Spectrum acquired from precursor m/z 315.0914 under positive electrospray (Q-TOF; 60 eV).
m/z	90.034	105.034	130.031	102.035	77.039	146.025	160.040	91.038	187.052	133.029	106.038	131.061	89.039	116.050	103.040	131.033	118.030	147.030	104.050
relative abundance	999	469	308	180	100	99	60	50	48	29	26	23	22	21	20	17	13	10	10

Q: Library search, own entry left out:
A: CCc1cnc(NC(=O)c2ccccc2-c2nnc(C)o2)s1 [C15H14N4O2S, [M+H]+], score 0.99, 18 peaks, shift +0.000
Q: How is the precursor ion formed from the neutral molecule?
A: [M+H]+
Q: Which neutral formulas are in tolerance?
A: C15H14N4O2S (+1.2 ppm), C9H17Cl2FN6O (+5.2 ppm), C12H24ClO3PS (-9.9 ppm); 65 CHNOPSFCl formulas within 10 ppm
Q: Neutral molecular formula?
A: C15H14N4O2S
Q: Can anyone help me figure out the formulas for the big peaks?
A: 187.052 C10H7N2O2+; 105.034 C7H5O+; 102.035 C7H4N+; 90.034 C6H4N+; 77.039 C6H5+
Q: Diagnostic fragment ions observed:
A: 105.034 = benzoyl; 77.039 = phenyl
Q: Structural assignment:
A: Cc1nnc(-c2ccccc2C(=O)Nc2nc(C)c(C)s2)o1
